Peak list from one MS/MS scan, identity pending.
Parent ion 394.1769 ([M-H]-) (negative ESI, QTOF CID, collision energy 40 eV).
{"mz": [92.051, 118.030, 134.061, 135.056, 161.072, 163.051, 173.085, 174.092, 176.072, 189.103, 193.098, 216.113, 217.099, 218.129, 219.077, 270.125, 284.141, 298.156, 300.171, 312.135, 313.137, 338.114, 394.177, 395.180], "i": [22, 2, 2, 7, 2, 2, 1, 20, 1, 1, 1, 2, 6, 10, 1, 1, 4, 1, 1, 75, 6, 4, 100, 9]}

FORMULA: C22H25N3O4
SMILES: c1cc(C(=O)NC2CCN(C(=O)c3ccco3)CC2)ccc1NC(=O)C1CC1C
